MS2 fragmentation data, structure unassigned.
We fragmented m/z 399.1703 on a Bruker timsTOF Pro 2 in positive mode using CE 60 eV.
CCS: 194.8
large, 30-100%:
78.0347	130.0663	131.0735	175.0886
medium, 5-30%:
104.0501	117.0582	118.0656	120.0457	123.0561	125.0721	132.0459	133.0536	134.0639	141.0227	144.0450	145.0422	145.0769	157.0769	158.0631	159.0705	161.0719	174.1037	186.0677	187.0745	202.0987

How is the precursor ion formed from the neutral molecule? [M+H]+
Chemical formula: C20H23ClN6O
Suggested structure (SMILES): Cc1nn(C)c(Oc2cccnc2)c1CN1CCN(c2ccncc2Cl)CC1
Can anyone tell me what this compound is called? 1-(3-chloropyridin-4-yl)-4-{[1,3-dimethyl-5-(pyridin-3-yloxy)-1H-pyrazol-4-yl]methyl}piperazine
